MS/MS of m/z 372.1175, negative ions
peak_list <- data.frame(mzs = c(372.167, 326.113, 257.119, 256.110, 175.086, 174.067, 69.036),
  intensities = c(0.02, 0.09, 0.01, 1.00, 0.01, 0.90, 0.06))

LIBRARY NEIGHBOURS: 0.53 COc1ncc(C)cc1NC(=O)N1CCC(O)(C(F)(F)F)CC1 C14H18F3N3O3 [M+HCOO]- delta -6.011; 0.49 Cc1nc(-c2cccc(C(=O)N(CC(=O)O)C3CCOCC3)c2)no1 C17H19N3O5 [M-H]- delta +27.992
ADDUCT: [M+HCOO]-
FORMULA: C15H16F3N3O2
FRAGMENTS: 326.113 C15H15F3N3O2-; 256.110 C14H14N3O2-; 174.067 C9H8N3O-; 69.036 C4H5O-
RDBE: 8
SMILES: Cc1ccc(-c2noc(N3CCC(O)(C(F)(F)F)CC3)n2)cc1
INSTRUMENT: Bruker timsTOF Pro 2
COLLISION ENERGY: 20/40/60 eV combined
CCS: 188.8
